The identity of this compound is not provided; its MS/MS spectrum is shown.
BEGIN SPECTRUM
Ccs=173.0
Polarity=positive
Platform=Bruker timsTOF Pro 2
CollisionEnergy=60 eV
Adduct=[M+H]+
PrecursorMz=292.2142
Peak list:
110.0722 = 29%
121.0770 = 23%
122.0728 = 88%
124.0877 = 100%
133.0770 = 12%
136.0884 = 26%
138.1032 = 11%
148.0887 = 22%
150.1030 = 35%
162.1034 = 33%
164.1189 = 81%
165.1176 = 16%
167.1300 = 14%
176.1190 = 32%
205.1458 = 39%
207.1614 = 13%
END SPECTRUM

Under [M+H]+, neutral M equals 292.2142 - 1.0073 = 291.2069 Da.
7 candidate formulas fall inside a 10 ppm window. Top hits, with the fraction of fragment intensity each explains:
C12H26FN5O2 -0.4 ppm, 3%
C13H30N3O2P -2.2 ppm, 3%
C14H30ClN3O -2.8 ppm, 3%
C15H25N5O +3.5 ppm, 100%
C14H29NO5 +8.1 ppm, 9%
Annotation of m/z 121.0770 as C7H9N2+ requires C15H25N5O; C14H29NO5 cannot supply it.
Fragment-based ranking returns C15H25N5O; error = +3.5 ppm, RDBE = 6.
Fragment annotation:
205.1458 C11H17N4+, loss of C4H9NO
164.1189 C9H14N3+, loss of C6H12N2O
150.1030 C8H12N3+, loss of C7H14N2O
124.0877 C6H10N3+, loss of C9H16N2O
122.0728 C6H8N3+, loss of C9H18N2O
Here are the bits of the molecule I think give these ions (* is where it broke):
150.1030 *c1cc(C2CCCN(*)C2)n[nH]1
Confirmed: CCC(=O)N1CCCC(c2cc(N3CCNCC3)[nH]n2)C1 (C15H25N5O).
